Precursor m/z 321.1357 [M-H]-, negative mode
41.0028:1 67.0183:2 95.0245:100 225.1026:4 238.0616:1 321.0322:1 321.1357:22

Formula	C18H18N4O2
Fragments	225.1026 C14H13N2O-; 95.0245 C4H3N2O-
Groups	amide, benzene ring, indole, piperidine
Smiles	O=C(c1c[nH]c2ccccc12)N1CCCC(Oc2cccnn2)C1
Instrument	Orbitrap ID-X
Collision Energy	stepped or merged NCE 20/30/60
